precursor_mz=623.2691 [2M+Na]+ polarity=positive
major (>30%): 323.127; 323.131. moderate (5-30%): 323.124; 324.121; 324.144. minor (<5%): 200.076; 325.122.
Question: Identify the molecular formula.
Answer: C16H17FN4O
Question: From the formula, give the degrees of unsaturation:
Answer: 10
Question: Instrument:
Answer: Bruker timsTOF Pro 2
Question: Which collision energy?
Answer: 40 eV
Question: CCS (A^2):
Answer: 243.8
